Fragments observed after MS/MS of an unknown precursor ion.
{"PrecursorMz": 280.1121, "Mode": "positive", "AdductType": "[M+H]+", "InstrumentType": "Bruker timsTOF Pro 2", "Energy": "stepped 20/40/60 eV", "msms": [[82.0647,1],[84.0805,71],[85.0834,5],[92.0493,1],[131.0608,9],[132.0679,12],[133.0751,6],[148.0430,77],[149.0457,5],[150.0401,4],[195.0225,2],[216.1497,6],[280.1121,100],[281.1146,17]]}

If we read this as [M+H]+, the neutral should be 280.1121 - 1.0073 = 279.1048 Da.
Of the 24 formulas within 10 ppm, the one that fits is C13H17N3O2S (+2.4 ppm, RDBE 7).
Identify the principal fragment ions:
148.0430 C5H10NO2S+, loss of C8H8N2
132.0679 C8H8N2+, loss of C5H10NO2S
131.0608 C8H7N2+, loss of C5H11NO2S
84.0805 C5H10N+, loss of C8H8N2O2S; tetrahydropyridinium (piperidine type)
Rough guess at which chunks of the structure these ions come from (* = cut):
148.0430 *S(=O)(=O)N1CCCCC1
132.0679 *n1c(C)nc2ccccc21
131.0608 *n1c(C)nc2ccccc21
84.0805 *N1CCCCC1
Match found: C13H17N3O2S / Cc1nc2ccccc2n1S(=O)(=O)N1CCCCC1
